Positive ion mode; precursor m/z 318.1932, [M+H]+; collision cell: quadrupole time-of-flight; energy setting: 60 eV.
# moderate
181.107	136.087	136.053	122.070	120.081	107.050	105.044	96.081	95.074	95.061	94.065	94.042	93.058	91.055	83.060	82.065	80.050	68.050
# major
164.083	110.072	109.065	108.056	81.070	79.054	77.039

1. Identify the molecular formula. C16H23N5O2
2. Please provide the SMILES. Cn1cc(N2CCC(NC(=O)C3CC34CCNCC4)C2=O)cn1
3. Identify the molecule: N-[1-(1-methyl-1H-pyrazol-4-yl)-2-oxopyrrolidin-3-yl]-6-azaspiro[2.5]octane-1-carboxamide
